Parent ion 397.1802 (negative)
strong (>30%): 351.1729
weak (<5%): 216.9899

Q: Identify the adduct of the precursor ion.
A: [M+HCOO]-
Q: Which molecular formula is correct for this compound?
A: C18H28N2O3S
Q: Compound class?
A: Benzenoids > Benzene and substituted derivatives > Benzenesulfonamides
Q: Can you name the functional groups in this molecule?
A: phenol; tertiary amine; sulfonamide; benzene ring; piperidine; pyrrolidine
Q: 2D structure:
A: CC1CCN(CCC2CCCN2S(=O)(=O)c2cccc(O)c2)CC1
Q: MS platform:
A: Orbitrap ID-X
Q: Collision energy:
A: 15% (normalized)
